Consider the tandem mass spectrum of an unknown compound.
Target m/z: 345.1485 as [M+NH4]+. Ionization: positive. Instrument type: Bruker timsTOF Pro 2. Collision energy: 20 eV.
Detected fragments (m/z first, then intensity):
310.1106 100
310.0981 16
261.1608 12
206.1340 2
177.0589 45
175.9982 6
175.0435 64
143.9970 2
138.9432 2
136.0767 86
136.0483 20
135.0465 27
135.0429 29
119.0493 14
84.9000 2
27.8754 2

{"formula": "C15H21NO5S", "smiles": "O=C(O)c1cccc(CNS(=O)(=O)CCC2CCOCC2)c1"}
